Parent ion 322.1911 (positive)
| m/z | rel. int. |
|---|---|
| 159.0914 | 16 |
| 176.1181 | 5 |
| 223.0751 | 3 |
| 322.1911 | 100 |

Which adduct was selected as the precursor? [M+H]+. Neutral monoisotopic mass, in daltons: 321.1841. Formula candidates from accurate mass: C20H23N3O (-0.9 ppm), C12H27N5O3S (+1.1 ppm), C12H25ClFN7 (-1.8 ppm), C15H23F4N3 (+3.2 ppm); 8 CHNOPSFCl formulas within 5 ppm. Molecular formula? C20H23N3O. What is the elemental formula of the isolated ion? C20H24N3O+. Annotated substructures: amide, benzene ring, pyridine, imidazole. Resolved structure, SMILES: Cc1cccn2cc(CCNC(=O)CCCc3ccccc3)nc12. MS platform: Orbitrap ID-X. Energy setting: NCE 20.
